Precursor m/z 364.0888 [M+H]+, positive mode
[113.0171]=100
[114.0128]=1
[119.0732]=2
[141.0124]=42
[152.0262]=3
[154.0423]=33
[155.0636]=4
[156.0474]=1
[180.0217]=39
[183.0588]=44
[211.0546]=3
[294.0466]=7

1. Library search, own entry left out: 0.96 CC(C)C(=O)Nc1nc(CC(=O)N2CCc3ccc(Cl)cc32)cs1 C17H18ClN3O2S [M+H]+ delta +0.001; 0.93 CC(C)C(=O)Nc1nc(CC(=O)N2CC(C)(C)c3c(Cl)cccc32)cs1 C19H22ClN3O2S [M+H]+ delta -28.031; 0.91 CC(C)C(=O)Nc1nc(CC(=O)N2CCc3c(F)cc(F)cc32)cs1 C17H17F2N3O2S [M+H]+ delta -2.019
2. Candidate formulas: C20H11F2N3O2 (-1.1 ppm), C17H18ClN3O2S (+1.9 ppm), C23H13N3S (-4.1 ppm), C13H16F3N5S2 (+4.4 ppm); 114 CHNOPSFCl formulas within 10 ppm
3. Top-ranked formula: C17H18ClN3O2S
4. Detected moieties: amide, benzene ring, thiazole, aryl chloride
5. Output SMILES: N1(C(=O)Cc2csc(NC(=O)C(C)C)n2)CCc2c(Cl)cccc21
6. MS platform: Bruker timsTOF Pro 2
7. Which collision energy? 40 eV
8. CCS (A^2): 191.4
